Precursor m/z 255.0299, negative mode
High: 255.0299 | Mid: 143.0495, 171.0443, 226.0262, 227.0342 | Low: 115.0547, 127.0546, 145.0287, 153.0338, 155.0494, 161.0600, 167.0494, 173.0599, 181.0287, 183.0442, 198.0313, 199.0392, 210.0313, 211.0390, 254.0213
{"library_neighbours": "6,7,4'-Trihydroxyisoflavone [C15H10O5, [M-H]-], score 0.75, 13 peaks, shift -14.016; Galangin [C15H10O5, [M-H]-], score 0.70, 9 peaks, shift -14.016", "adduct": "[M-H]-", "neutral_mass": "256.0372", "formula": "C14H8O5", "np_class": "Polyketides; Polycyclic aromatic polyketides; Anthraquinones and anthrones", "smiles": "O=C1c2ccccc2C(=O)c2c1cc(O)c(O)c2O", "name": "Anthragallol", "main_family": "Rubiaceae", "instrument": "Orbitrap ID-X", "collision_energy": "NCE 20/60 merged"}
